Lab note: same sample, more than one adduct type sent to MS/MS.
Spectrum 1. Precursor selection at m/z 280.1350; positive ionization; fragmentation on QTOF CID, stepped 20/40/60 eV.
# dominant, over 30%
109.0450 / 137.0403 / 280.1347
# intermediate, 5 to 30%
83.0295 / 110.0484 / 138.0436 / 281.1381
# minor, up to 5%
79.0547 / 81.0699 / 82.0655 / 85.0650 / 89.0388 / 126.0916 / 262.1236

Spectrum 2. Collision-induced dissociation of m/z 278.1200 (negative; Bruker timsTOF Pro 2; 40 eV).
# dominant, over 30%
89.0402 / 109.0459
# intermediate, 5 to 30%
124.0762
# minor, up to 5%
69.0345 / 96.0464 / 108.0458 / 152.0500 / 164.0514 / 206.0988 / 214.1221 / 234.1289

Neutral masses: 279.1277 from 280.1350 as [M+H]+; 279.1273 from 278.1200 as [M-H]-.
formula	C15H18FNO3
fragments	from the [M+H]+ precursor, 137.0403 C8H6FO+, 109.0450 C7H6F+
smiles	Cc1c(F)cccc1C(=O)N1CCC(CC(=O)O)CC1
